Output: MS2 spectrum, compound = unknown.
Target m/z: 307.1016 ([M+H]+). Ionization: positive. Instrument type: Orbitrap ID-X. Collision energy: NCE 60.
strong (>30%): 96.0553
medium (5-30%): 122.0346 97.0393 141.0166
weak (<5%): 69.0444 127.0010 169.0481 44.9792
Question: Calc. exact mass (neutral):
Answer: 306.0951
Question: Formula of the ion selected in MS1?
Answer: C14H16FN4OS+
Question: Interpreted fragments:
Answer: 141.0166 C7H6FS+; 127.0010 C6H4FS+; 122.0346 C5H4N3O+; 97.0393 C4H5N2O+; 96.0553 C4H6N3+; 69.0444 C3H5N2+
Question: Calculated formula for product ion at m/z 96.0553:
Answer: C4H6N3+
Question: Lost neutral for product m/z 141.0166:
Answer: C7H10N4O
Question: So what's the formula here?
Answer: C14H15FN4OS
Question: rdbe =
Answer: 9
Question: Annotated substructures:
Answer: urea; thioether; benzene ring; pyrimidine; aryl fluoride
Question: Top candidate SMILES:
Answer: O=C(NCCCSc1ccc(F)cc1)Nc1ncccn1
